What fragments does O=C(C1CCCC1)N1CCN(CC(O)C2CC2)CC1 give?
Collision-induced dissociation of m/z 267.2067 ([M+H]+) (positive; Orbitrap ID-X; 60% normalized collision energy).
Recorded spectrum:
[Mz 69.070 Int 1000; Mz 153.139 Int 219; Mz 56.049 Int 77; Mz 41.038 Int 71; Mz 70.065 Int 70; Mz 166.123 Int 66; Mz 110.096 Int 37; Mz 99.091 Int 36; Mz 97.076 Int 28; Mz 67.054 Int 27; Mz 98.096 Int 22; Mz 124.112 Int 22]
